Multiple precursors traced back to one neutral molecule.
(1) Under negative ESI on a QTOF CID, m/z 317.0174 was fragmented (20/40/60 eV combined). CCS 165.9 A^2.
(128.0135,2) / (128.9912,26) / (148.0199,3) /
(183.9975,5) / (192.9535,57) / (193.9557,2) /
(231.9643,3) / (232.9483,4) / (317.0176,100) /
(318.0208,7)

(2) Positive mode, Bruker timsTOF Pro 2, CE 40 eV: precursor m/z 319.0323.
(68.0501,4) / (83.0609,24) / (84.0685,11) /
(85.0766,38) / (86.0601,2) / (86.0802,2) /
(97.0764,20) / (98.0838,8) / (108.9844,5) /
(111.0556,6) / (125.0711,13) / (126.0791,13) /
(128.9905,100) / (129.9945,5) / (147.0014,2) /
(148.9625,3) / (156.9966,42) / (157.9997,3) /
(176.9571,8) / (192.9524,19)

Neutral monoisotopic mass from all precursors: 318.0247 from 317.0174 as [M-H]-; 318.0250 from 319.0323 as [M+H]+.
{"formula": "C12H12ClFN2O3S", "fragments": "from the [M-H]- precursor, 192.9535 C6H3ClFO2S-, 128.9912 C6H3ClF-", "smiles": "C(c1nc(CCC)no1)S(=O)(=O)c1ccc(F)c(Cl)c1"}
